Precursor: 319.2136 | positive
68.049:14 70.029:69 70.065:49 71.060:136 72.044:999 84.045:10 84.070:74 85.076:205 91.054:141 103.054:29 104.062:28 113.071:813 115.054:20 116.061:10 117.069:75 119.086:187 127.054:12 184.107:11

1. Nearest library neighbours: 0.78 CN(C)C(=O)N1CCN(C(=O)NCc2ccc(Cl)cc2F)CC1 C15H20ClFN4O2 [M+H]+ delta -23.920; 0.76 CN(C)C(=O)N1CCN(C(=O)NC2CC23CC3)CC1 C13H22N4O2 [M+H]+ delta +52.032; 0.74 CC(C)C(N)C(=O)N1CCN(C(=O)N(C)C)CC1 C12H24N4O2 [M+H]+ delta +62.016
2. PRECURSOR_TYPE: [M+H]+
3. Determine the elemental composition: C17H26N4O2
4. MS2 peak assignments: 119.086 C9H11+, 113.071 C5H9N2O+, 91.054 C7H7+, 85.076 C4H9N2+, 72.044 C3H6NO+
5. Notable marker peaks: 91.054 = benzyl/tropylium
6. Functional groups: urea, benzene ring, piperazine
7. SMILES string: Cc1cccc(CCNC(=O)N2CCN(C(=O)N(C)C)CC2)c1
8. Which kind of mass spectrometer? Bruker timsTOF Pro 2
9. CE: 60 eV
10. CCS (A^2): 169.5
